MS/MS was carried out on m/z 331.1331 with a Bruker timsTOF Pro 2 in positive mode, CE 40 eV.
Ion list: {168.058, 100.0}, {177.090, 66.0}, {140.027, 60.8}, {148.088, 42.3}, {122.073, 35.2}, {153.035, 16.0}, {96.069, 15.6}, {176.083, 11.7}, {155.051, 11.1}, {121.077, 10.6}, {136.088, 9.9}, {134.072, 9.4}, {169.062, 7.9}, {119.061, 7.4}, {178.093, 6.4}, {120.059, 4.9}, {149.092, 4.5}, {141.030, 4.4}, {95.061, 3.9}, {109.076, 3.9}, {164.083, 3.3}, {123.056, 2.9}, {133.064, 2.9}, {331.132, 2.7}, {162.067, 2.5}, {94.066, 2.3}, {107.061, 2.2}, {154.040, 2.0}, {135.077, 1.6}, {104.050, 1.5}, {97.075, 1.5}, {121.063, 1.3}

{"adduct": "[M+H]+", "formula": "C17H19ClN4O", "groups": "aniline nitrogen, benzene ring, pyrazole, aryl chloride", "smiles": "CCc1ccc(NCc2cc(-c3cnn(C)c3C)no2)cc1Cl"}
